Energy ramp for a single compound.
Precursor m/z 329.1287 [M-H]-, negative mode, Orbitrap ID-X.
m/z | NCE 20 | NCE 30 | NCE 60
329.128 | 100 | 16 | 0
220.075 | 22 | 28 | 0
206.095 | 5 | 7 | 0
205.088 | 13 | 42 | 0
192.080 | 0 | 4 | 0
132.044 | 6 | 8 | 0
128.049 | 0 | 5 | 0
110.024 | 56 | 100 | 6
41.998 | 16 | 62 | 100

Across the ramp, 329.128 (C21H17N2O2-) is the base peak at the low end and 41.998 (CNO-) at the high end.
Q: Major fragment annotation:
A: 205.088 C15H11N-; 110.024 C5H4NO2-; 41.998 CNO-
Q: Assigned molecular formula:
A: C21H18N2O2
Q: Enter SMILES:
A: O=C(NCC(c1ccccc1)c1c[nH]c2ccccc12)c1ccco1
